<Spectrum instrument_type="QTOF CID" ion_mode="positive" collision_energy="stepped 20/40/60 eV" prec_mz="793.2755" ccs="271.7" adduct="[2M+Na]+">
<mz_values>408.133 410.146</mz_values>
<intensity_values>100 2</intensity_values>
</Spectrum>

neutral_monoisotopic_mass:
385.1426
Which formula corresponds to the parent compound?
C23H19N3O3
Annotate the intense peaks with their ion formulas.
408.133 C23H19N3NaO3+
